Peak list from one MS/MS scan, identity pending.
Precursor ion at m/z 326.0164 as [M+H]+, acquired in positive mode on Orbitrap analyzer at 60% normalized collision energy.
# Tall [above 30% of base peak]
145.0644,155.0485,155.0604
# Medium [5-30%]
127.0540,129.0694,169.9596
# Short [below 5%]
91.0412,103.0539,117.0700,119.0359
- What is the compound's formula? C17H12BrNO
- Structure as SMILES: O=C(Nc1ccccc1Br)c1cccc2ccccc12
